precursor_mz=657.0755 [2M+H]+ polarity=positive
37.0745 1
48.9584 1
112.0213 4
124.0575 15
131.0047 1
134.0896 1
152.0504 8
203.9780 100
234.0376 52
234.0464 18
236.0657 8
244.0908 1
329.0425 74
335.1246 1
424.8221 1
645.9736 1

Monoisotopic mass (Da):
328.0352
Determine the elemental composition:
C13H13FN2O3S2
Which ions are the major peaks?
329.0425 C13H14FN2O3S2+, 152.0504 C8H7FNO+
Equivalents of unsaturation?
8
Identify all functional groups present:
amide; sulfonamide; benzene ring; thiophene; aryl fluoride
Molecular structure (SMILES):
CNS(=O)(=O)c1csc(C(=O)Nc2ccc(F)c(C)c2)c1
Chemical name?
N-(4-fluoro-3-methylphenyl)-4-(methylsulfamoyl)thiophene-2-carboxamide
Instrument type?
Bruker timsTOF Pro 2
Collision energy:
60 eV
Collision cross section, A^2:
234.9
